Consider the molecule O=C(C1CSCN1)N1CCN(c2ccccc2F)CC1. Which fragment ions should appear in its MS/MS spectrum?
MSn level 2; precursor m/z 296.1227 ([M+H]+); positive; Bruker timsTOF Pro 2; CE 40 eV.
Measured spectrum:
88.022 999
90.038 327
122.041 45
124.057 45
136.057 29
138.072 428
150.072 121
151.068 89
177.083 131
178.090 78
179.099 161
181.114 297
193.115 63
203.099 20
232.101 32
